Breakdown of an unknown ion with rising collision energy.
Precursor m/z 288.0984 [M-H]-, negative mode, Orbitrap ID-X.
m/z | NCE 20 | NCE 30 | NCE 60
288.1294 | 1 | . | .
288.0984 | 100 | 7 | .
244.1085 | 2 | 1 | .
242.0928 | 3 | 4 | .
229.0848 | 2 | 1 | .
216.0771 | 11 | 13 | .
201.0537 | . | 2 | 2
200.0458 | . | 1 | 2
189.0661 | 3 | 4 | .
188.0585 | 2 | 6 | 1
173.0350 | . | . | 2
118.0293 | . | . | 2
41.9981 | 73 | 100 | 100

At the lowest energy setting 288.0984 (C14H14N3O4-) is the base peak; at the highest, 41.9981 (CNO-) is.
FRAGMENTS	216.0771 C11H10N3O2-, 41.9981 CNO-
FORMULA	C14H15N3O4
SMILES	c1(OC)cccc(-c2noc(N3CCCC3C(=O)O)n2)c1
